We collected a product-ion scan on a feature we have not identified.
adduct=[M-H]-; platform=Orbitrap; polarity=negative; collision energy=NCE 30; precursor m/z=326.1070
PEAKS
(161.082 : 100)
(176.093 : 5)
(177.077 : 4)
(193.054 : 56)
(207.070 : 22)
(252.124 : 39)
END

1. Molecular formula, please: C16H17N5OS
2. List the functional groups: amide; thioether; benzene ring
3. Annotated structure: N(C(=O)CSc1ccc2nnc(C(C)C)n2n1)c1ccccc1
